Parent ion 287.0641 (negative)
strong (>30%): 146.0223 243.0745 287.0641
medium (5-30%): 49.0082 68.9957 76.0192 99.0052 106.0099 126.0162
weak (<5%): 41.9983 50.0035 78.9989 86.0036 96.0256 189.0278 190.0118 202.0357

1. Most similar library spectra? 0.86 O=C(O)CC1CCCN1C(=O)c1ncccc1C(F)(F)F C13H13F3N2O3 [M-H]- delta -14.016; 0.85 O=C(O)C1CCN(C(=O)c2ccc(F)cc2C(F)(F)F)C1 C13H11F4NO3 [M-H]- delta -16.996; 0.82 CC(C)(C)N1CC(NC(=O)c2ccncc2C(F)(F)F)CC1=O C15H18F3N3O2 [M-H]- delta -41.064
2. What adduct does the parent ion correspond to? [M-H]-
3. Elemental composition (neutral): C12H11F3N2O3
4. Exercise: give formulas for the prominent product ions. 243.0745 C11H10F3N2O-; 146.0223 C6H3F3N-; 126.0162 C6H2F2N-; 106.0099 C6HFN-; 68.9957 CF3-
5. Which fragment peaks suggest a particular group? 41.9983 = cyanate
6. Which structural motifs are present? carboxylic acid, amide, pyridine, pyrrolidine, trifluoromethyl
7. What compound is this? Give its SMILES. O=C(O)C1CCN(C(=O)c2ccc(C(F)(F)F)cn2)C1
8. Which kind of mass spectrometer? Orbitrap ID-X, MSn scans merged into one pseudo-MS2
9. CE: NCE 20/30/40/60 merged
